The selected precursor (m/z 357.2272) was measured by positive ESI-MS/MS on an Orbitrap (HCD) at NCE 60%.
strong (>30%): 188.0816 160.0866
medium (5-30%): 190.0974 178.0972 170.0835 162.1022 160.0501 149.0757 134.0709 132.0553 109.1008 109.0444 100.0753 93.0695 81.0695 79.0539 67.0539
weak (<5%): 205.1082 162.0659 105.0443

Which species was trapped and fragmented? [M+H]+
Elemental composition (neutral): C20H28N4O2
Groups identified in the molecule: amide, pyridine, pyrazole
What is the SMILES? CCn1ncc2cc(C(=O)NC3CCC4(CCOCC4)CC3)c(C)nc21
